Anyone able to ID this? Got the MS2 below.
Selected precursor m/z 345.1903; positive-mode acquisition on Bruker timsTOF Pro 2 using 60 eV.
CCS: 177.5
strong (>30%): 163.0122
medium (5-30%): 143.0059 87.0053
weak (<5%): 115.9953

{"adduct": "[M+H]+", "neutral_mass": "344.1824", "precursor_ion": "C16H24F3N4O+", "fragments": "163.0122 C5H2F3N2O+, 143.0059 C5HF2N2O+", "formula": "C16H23F3N4O", "rdbe": "6", "groups": "amide; tertiary amine; pyrrolidine; pyrazole; trifluoromethyl", "name": "4-{octahydro-1H-pyrrolo[1,2-a][1,4]diazepine-2-carbonyl}-1-(propan-2-yl)-5-(trifluoromethyl)-1H-pyrazole", "smiles": "N1(C(=O)c2cnn(C(C)C)c2C(F)(F)F)CCCN2CCCC2C1"}
